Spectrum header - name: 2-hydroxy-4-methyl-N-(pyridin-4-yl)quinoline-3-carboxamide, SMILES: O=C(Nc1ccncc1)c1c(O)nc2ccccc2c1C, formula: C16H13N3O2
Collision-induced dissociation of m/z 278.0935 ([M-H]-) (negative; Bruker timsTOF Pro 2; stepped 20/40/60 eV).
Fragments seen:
93.046	121
130.066	30
140.051	252
158.061	326
184.041	464
235.088	24
278.094	999
Ion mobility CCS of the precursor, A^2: 161.8
